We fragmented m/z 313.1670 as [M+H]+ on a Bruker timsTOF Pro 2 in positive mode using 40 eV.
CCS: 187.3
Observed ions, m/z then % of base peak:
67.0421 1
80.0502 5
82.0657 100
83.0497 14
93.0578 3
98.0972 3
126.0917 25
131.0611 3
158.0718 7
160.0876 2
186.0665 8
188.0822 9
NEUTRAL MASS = 312.1586
PRECURSOR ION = C17H21N4O2+
FRAGMENTS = 188.0822 C10H10N3O+, 186.0665 C10H8N3O+, 126.0917 C7H12NO+, 83.0497 C5H7O+, 82.0657 C5H8N+
FORMULA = C17H20N4O2
RDBE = 10
GROUPS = amide, secondary amine, benzene ring, piperidine
SMILES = c1(Oc2cnccn2)ccc(NC(=O)CC2CCNCC2)cc1
